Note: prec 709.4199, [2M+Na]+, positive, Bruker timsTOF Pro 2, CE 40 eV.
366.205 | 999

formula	C21H29NO3
precursor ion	C42H58N2NaO6+
rdbe	8
